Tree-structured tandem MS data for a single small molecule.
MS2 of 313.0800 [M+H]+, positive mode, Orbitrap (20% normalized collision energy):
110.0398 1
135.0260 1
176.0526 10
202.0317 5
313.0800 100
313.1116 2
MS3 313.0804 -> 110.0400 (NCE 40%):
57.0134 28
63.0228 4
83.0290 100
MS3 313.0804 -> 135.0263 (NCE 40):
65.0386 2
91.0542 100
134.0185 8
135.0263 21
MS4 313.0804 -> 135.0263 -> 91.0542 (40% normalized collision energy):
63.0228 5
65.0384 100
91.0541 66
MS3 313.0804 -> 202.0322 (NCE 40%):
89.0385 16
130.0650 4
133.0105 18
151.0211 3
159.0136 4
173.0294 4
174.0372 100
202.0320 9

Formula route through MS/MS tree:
C17H14FN2OS+ -(C11H9NOS)-> C6H5FN+
C17H14FN2OS+ -(C6H6FN)-> C11H8NOS+
1. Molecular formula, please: C17H13FN2OS
2. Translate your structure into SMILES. Cc1nc(-c2ccc(C(=O)Nc3ccccc3F)cc2)cs1
